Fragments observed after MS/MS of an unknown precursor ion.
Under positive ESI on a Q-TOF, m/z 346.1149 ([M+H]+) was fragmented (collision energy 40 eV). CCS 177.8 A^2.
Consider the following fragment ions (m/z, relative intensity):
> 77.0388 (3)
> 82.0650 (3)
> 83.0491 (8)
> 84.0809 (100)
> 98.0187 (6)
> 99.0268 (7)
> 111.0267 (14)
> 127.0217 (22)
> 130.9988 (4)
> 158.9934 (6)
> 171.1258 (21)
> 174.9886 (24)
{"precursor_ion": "C15H24NO4S2+", "fragments": "174.9886 C6H7O2S2+, 171.1258 C9H17NO2+, 84.0809 C5H10N+", "formula": "C15H23NO4S2", "groups": "sulfonamide; morpholine; thiophene", "smiles": "Cc1cc(C)c(S(=O)(=O)N2CC(C)(C)OC3(CCOC3)C2)s1"}
